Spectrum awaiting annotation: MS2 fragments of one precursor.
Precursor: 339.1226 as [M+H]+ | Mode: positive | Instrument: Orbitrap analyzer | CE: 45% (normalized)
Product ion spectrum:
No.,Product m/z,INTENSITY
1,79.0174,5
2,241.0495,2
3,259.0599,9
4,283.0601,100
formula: C20H18O5
np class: Shikimates and Phenylpropanoids > Isoflavonoids
smiles: CC(C)=CCc1c(O)cc(O)c2c(=O)c(-c3ccc(O)cc3)coc12
name: Lupiwighteone
